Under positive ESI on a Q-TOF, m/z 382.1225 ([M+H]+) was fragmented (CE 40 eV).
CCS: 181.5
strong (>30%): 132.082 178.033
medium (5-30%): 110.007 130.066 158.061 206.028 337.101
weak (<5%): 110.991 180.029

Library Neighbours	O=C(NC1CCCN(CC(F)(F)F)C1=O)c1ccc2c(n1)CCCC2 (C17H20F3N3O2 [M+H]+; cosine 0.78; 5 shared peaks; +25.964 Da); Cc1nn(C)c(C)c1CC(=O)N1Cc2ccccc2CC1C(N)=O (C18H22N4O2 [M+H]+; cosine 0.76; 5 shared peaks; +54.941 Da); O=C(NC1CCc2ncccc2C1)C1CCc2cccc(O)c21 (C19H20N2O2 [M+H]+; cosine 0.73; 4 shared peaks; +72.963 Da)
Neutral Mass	381.1147
Candidate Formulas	C20H19N3O3S (+1.3 ppm), C10H26ClFN5O3PS (-3.8 ppm), C14H24ClN3O5S (+7.1 ppm), C12H26ClF2N3O2S2 (+7.7 ppm); 130 CHNOPSFCl formulas within 10 ppm
Formula	C20H19N3O3S
Precursor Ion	C20H20N3O3S+
Name	2-{2-[5-methyl-2-(thiophen-2-yl)-1,3-oxazol-4-yl]acetyl}-1,2,3,4-tetrahydroisoquinoline-3-carboxamide
Smiles	Cc1oc(-c2cccs2)nc1CC(=O)N1Cc2ccccc2CC1C(N)=O
